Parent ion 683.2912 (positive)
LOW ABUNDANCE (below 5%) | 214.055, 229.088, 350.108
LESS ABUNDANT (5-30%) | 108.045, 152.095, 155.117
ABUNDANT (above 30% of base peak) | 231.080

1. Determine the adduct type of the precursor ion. [2M+H]+
2. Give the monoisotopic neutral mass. 341.1409
3. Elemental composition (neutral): C15H23N3O4S
4. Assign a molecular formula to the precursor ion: C30H47N6O8S2+
5. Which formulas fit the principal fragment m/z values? 155.117 C8H15N2O+; 108.045 C6H6NO+
6. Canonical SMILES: CS(=O)(=O)Nc1ccc(OCCNC(=O)NC2CCCC2)cc1
7. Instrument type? Bruker timsTOF Pro 2
8. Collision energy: 60 eV
9. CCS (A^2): 247.2
